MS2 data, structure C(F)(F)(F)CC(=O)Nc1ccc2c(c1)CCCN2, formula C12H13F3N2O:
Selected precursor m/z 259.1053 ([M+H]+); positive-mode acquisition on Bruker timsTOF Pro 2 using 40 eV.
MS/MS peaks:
121.0764 999
231.0744 420
111.0055 151
122.0603 137
94.0653 111
148.1000 40
133.0772 38
132.0814 31
218.0662 29
107.0606 21
77.0386 20
CCS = 162.3
